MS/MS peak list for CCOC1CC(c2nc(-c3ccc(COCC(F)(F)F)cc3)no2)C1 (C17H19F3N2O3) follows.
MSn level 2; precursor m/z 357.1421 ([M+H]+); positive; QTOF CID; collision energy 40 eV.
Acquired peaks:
>30%: [99.044]
5-30%: [81.033 [C5H5O+],71.049 [C4H7O+],257.054 [C11H8F3N2O2+],85.064 [C5H9O+],231.074 [C10H10F3N2O+],141.015]
